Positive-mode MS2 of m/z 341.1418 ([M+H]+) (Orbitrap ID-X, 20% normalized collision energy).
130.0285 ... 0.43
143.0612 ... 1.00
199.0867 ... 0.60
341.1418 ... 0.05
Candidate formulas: C10H24N6O3S2 (-1.8 ppm), C18H17FN4O2 (+2.9 ppm), C15H21ClF4N2 (+4.7 ppm); 32 CHNOPSFCl formulas within 5 ppm. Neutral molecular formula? C18H17FN4O2. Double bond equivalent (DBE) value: 12. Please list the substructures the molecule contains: amide; nitrile; benzene ring; pyrrolidine; pyrimidine; aryl fluoride. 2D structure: CCc1ncnc(OC2CCN(C(=O)c3cccc(C#N)c3)C2)c1F.
